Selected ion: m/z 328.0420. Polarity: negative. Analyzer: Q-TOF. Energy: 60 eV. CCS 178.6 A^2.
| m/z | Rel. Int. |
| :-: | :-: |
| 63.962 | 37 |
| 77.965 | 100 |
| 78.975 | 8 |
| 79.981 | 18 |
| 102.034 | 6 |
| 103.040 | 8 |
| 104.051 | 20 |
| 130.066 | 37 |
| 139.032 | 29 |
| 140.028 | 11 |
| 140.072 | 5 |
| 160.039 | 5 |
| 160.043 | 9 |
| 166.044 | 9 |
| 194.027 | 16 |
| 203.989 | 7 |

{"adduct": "[M-H]-", "neutral_mass": "329.0489", "precursor_ion": "C14H15ClNO4S-", "fragments": "104.051 C7H6N-; 77.965 NO2S-; 63.962 O2S-", "formula": "C14H16ClNO4S", "rdbe": "7", "groups": "carboxylic acid; sulfonamide; benzene ring; pyrrolidine; aryl chloride", "smiles": "Cc1ccc(Cl)c(S(=O)(=O)N2C3CCC2C(C(=O)O)C3)c1"}
